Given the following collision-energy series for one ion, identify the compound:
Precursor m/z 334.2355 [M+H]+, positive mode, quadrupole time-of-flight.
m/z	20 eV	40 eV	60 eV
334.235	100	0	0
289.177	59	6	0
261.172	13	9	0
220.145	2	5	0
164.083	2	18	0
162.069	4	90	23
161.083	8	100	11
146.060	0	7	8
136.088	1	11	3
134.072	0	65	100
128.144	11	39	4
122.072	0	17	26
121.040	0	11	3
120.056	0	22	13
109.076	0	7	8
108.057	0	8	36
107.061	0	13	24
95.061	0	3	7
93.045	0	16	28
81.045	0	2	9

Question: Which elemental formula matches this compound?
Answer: C16H27N7O
Question: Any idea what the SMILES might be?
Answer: n1(C)ccc(-n2nnc(C(=O)NC(CC(C)C)CN(C)C)c2C)n1
